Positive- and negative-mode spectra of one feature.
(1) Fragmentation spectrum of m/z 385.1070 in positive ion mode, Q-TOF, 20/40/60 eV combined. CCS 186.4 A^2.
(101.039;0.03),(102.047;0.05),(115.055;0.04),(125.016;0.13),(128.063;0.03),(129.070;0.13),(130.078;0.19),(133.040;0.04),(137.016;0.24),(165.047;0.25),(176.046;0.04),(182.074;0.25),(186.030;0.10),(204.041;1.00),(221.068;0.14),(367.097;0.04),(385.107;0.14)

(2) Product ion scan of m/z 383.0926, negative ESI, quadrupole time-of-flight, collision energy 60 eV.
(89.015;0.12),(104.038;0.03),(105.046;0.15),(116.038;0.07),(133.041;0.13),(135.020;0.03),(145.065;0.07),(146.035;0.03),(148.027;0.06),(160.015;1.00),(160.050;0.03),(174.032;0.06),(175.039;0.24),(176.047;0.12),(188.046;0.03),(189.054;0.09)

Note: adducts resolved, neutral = 384.0997 from 385.1070 as [M+H]+, 384.0999 from 383.0926 as [M-H]-.
- What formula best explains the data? C19H17ClN4O3
- Interpreted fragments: from the [M+H]+ precursor, 221.068 C9H9N4O3+, 182.074 C10H13ClN+, 165.047 C10H10Cl+, 137.016 C8H6Cl+, 130.078 C10H10+
- Structure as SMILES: Cc1cc(C(=O)NCC2(c3ccc(Cl)cc3)CC2)nc2nc(O)[nH]c(=O)c12
